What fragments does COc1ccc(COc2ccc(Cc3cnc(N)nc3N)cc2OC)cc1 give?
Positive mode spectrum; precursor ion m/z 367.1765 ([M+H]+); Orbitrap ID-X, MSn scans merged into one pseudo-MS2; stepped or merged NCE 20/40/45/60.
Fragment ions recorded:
43.0291 6
52.0182 3
54.0338 23
81.0446 47
106.0399 4 C5H4N3+
110.0586 3 C4H6N4+
123.0664 76 C5H7N4+
135.0440 2 C8H7O2+
216.1007 4
217.1085 17 C11H13N4O+
243.0878 2 C12H11N4O2+
245.1033 100 C12H13N4O2+
246.1112 9
367.1766 9 C20H23N4O3+
